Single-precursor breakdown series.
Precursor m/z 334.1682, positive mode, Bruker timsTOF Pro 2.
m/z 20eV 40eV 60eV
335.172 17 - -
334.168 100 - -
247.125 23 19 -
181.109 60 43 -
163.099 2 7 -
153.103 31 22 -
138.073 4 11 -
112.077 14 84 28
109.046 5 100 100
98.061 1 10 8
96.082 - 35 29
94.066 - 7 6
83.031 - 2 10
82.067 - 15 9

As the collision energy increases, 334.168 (C16H21FN5O2+) gives way to 109.046 (C7H6F+) as the dominant ion.
Q: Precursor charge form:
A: [M+H]+
Q: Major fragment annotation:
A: 247.125 C14H16FN2O+, 138.073 C8H9FN+, 112.077 C6H10NO+, 109.046 C7H6F+, 98.061 C5H8NO+, 96.082 C6H10N+, 82.067 C5H8N+
Q: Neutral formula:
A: C16H20FN5O2
Q: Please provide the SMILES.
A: O=C(CN1CCC(O)(Cn2ccnn2)C1)NCc1ccccc1F
